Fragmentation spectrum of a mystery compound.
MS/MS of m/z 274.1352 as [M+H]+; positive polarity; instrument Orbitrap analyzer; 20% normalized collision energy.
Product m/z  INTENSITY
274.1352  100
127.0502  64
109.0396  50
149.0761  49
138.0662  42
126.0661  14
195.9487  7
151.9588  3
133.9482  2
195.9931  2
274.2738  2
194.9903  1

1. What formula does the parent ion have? C15H17FN3O+
2. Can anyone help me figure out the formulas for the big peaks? 149.0761 C10H10F+; 138.0662 C6H8N3O+; 109.0396 C5H5N2O+
3. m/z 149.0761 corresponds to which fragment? C10H10F+
4. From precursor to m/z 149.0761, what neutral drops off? C5H7N3O
5. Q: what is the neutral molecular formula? C15H16FN3O
6. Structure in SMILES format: Cn1ccc(C(=O)N2CCCC2c2cccc(F)c2)n1
